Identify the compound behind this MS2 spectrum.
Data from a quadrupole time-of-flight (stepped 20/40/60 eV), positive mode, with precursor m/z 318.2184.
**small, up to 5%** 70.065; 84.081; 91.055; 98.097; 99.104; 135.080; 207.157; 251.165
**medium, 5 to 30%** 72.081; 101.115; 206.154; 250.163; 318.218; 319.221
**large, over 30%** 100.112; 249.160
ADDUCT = [M+H]+
NEUTRAL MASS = 317.2103
PRECURSOR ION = C18H28N3O2+
FRAGMENTS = 249.160 C14H21N2O2+, 206.154 C13H20NO+, 100.112 C6H14N+, 72.081 C4H10N+
FORMULA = C18H27N3O2
RDBE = 7
GROUPS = tertiary amine; urea; benzene ring
SMILES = C=C1CN(C(=O)NCc2ccccc2OCCN(CC)CC)C1
NAME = N-({2-[2-(diethylamino)ethoxy]phenyl}methyl)-3-methylideneazetidine-1-carboxamide
